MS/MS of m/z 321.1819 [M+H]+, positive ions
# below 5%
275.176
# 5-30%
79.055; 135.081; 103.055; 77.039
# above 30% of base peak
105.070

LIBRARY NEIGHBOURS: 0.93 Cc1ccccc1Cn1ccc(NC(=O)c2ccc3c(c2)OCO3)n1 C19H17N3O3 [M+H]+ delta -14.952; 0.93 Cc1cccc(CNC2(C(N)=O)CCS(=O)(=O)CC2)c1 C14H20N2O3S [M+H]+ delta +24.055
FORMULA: C17H24N2O4
FRAGMENTS: 135.081 C9H11O+, 105.070 C8H9+, 103.055 C8H7+, 79.055 C6H7+, 77.039 C6H5+
DIAGNOSTIC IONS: 77.039 = phenyl
SMILES: CNC(=O)C1CCC(C(=O)O)N(Cc2cccc(COC)c2)C1
NAME: (2S,5S)-1-{[3-(methoxymethyl)phenyl]methyl}-5-(methylcarbamoyl)piperidine-2-carboxylic acid
INSTRUMENT: Bruker timsTOF Pro 2
COLLISION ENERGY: 40 eV
CCS: 174.9
